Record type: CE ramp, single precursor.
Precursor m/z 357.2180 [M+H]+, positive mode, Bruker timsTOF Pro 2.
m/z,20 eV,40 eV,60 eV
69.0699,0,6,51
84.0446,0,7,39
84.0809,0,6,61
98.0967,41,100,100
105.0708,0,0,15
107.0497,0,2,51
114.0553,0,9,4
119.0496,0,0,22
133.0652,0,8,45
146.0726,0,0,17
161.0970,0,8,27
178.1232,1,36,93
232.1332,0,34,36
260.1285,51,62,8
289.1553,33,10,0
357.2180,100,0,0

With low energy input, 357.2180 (C21H29N2O3+) is the prominent product ion; with high energy input, 98.0967 (C6H12N+) is.
Question: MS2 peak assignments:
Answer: 289.1553 C16H21N2O3+, 260.1285 C15H18NO3+, 232.1332 C14H18NO2+, 178.1232 C11H16NO+, 161.0970 C11H13O+, 146.0726 C10H10O+, 133.0652 C9H9O+, 119.0496 C8H7O+
Question: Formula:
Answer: C21H28N2O3
Question: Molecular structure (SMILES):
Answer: O=C(C1CC(=O)N(C2CCCC2)C1)N1CCC(c2ccc(O)cc2)CC1
